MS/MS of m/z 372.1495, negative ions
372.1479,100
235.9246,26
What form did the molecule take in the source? [M+Cl]-
Formula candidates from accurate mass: C17H24FN3O3 (-0.2 ppm), C14H29Cl2N5 (+0.3 ppm), C10H24FN9OS (-2.2 ppm), C11H25FN7O2P (+2.8 ppm), C14H25F2N3O4 (-3.6 ppm); 14 CHNOPSFCl formulas within 5 ppm
Q: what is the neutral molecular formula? C17H24FN3O3
Instrument: Orbitrap ID-X
Energy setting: NCE 15
